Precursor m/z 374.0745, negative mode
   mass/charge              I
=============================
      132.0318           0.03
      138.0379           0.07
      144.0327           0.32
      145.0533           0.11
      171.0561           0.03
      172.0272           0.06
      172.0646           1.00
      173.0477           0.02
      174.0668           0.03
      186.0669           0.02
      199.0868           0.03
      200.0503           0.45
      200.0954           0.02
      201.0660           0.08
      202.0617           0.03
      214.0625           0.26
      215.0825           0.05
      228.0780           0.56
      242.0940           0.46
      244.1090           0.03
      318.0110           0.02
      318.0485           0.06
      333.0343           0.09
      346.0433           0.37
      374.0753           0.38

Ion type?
[M-H]-
Possible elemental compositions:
C18H18ClN3O2S (+2.5 ppm), C17H20Cl2FNO3 (+3.6 ppm), C12H19F2NO8S (+4.9 ppm); 136 CHNOPSFCl formulas within 10 ppm
Proposed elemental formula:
C18H18ClN3O2S
Total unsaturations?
11
Structure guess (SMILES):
CCN(Cc1ccc(Cl)s1)C(=O)c1ccc2[nH]c(=O)n(C3CC3)c2c1
Which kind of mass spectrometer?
Bruker timsTOF Pro 2
Which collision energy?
40 eV
CCS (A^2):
193.7
